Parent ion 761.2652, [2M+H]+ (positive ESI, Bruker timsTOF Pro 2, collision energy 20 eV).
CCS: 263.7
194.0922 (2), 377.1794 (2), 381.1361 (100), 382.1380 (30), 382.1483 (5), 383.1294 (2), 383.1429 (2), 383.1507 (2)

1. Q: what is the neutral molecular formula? C20H17FN4O3
2. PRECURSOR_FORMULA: C40H35F2N8O6+
3. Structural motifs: amide, benzene ring, pyridine, pyrrolidine, aryl fluoride
4. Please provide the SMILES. Cc1nc2cc(F)ccc2cc1C(=O)N1CC2CC1C2c1ocnc1C(N)=O
5. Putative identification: 5-[2-(7-fluoro-2-methylquinoline-3-carbonyl)-2-azabicyclo[2.1.1]hexan-5-yl]-1,3-oxazole-4-carboxamide
